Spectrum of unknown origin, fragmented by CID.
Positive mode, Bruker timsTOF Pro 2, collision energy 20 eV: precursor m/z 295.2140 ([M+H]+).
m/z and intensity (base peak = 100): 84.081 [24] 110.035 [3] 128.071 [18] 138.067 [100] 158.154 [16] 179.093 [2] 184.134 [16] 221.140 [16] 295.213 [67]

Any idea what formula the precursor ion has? C15H27N4O2+
The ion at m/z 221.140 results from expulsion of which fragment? C4H10O
Top-ranked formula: C15H26N4O2
Substructure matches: urea, piperidine, pyrazole
SMILES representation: CCn1cc(NC(=O)N2CCC(OCC(C)C)CC2)cn1
